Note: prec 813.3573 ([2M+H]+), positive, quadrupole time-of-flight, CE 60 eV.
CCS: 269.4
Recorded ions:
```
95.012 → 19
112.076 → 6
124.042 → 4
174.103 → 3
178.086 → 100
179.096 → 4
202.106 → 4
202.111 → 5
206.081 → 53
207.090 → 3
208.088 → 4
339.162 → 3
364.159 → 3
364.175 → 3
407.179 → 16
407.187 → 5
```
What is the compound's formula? C21H22N6O3
Best-matching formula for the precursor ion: C42H45N12O6+
What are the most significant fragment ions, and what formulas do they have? 206.081 C11H12NO3+; 178.086 C10H12NO2+; 95.012 C5H3O2+
Library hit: N-[3-(1-cyclopropyl-1H-1,2,3,4-tetrazol-5-yl)phenyl]-1-(furan-2-carbonyl)piperidine-4-carboxamide
Any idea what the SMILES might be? O=C(Nc1cccc(-c2nnnn2C2CC2)c1)C1CCN(C(=O)c2ccco2)CC1
